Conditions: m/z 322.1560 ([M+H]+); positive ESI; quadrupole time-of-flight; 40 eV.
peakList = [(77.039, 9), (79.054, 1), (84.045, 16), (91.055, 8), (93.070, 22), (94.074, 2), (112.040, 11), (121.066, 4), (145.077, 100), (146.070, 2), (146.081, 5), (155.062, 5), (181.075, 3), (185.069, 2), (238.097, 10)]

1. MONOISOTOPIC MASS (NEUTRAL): 321.1477
2. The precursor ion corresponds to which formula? C19H20N3O2+
3. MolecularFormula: C19H19N3O2
4. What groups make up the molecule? amide, benzene ring, pyridine
5. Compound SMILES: O=C(CNC(=O)C1CC2C=CC1C2)Nc1cccc2cccnc12
